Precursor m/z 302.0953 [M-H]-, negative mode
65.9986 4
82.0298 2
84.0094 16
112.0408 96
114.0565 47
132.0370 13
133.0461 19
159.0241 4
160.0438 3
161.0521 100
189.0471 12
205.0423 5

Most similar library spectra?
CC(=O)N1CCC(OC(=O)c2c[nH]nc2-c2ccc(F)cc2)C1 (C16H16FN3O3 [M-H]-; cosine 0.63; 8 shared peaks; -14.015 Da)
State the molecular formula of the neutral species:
C15H14FN3O3
Which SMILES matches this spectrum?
O=C1CCC(COC(=O)c2c[nH]nc2-c2ccc(F)cc2)N1
Instrument:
Bruker timsTOF Pro 2
CE:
40 eV
Collision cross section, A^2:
172.8
